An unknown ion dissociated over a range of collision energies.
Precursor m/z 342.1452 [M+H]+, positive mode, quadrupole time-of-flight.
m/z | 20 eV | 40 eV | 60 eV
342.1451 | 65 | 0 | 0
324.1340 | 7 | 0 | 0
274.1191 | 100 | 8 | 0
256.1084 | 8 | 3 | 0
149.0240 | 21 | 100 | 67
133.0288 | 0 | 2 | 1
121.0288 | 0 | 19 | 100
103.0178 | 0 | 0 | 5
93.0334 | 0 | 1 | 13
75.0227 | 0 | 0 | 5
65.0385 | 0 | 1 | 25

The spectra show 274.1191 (C14H16N3O3+) as the strongest signal at low energy, with 121.0288 (C7H5O2+) taking its place at high energy.
Elemental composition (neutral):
C18H19N3O4
Resolved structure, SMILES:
O=C(O)c1cccc(C(=O)N2CCCC(c3noc(C4CC4)n3)C2)c1
